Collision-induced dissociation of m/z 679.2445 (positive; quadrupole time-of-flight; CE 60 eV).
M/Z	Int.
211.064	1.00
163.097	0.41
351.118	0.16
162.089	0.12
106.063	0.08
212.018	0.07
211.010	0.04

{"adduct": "[2M+Na]+", "neutral_mass": "328.1279", "formula": "C15H24N2O2S2", "fragments": "212.018 C7H11NNaOS2+; 162.089 C8H13NNaO+; 106.063 C5H9NNa+", "rdbe": "5", "smiles": "CC(C)c1nc(CS(=O)C(C)C(=O)NC2CCCC2)cs1", "name": "N-cyclopentyl-2-{[2-(propan-2-yl)-1,3-thiazol-4-yl]methanesulfinyl}propanamide"}
